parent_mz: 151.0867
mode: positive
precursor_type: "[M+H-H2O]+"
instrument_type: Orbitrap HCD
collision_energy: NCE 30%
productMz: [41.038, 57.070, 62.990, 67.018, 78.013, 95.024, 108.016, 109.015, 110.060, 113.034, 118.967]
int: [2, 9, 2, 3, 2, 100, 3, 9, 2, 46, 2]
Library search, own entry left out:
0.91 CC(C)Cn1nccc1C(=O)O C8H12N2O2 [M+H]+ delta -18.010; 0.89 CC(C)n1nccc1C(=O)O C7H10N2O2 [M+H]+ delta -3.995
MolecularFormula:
C8H12N2O2
What's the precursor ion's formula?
C8H11N2O+
Do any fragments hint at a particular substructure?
57.070 = butyl cation
What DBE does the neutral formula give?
4
Proposed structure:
CCC(C)n1ccc(C(=O)O)n1
